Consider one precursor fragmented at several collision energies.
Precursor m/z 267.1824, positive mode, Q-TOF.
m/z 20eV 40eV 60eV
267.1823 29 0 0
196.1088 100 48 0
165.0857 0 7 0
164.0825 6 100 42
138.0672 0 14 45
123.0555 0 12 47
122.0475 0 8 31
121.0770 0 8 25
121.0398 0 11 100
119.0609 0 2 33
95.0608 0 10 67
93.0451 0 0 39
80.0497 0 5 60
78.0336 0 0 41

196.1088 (C9H14N3O2+) is most intense at low collision energy but is overtaken by 121.0398 (C6H5N2O+) at high collision energy.
What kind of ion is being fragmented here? [M+H]+. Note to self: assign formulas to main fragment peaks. 196.1088 C9H14N3O2+, 164.0825 C8H10N3O+, 138.0672 C6H8N3O+, 123.0555 C6H7N2O+, 122.0475 C6H6N2O+, 121.0770 C7H9N2+, 121.0398 C6H5N2O+, 119.0609 C7H7N2+. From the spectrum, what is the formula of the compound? C13H22N4O2. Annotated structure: COCCn1nc(C)c(NC(=O)N2CC(C)C2)c1C.
